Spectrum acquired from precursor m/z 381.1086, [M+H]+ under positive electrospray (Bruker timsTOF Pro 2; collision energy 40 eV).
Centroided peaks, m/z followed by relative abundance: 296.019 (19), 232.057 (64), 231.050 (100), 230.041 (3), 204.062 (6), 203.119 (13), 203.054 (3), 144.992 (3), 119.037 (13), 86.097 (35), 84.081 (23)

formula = C18H18F2N2O3S
groups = amide, aniline nitrogen, sulfonamide, benzene ring, piperidine, aryl fluoride
smiles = O=C(c1ccccc1NS(=O)(=O)c1ccc(F)cc1F)N1CCCCC1
name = 2,4-difluoro-N-[2-(piperidine-1-carbonyl)phenyl]benzene-1-sulfonamide
